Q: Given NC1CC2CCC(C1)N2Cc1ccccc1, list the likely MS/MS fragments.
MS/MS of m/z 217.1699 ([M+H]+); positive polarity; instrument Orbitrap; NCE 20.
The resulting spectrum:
217.1698: I = 100 <C14H21N2+>, 200.1432: I = 28 <C14H18N+>, 91.0542: I = 5 <C7H7+>, 174.1277: I = 3 <C12H16N+>
